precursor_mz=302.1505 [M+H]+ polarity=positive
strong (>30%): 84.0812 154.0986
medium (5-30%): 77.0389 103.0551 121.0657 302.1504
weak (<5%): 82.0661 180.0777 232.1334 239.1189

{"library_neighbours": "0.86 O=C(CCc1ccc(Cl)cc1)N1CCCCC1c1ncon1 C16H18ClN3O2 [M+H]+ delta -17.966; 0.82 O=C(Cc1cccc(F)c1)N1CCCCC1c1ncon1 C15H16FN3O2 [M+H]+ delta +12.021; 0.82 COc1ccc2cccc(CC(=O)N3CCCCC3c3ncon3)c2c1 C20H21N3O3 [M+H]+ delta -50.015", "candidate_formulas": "C9H19N9OS (-0.3 ppm), C10H25Cl2N5O (-1.3 ppm), C16H19N3O3 (+1.9 ppm), C9H24FN5OS2 (+8.6 ppm); 30 CHNOPSFCl formulas within 10 ppm", "formula": "C16H19N3O3", "precursor_ion": "C16H20N3O3+", "diagnostic_ions": "84.0812 = tetrahydropyridinium (piperidine type); 77.0389 = phenyl", "name": "(2S)-2-hydroxy-1-[2-(1,2,4-oxadiazol-3-yl)piperidin-1-yl]-3-phenylpropan-1-one", "smiles": "O=C(C(O)Cc1ccccc1)N1CCCCC1c1ncon1", "instrument": "Bruker timsTOF Pro 2", "collision_energy": "stepped 20/40/60 eV", "ccs": "167.0"}
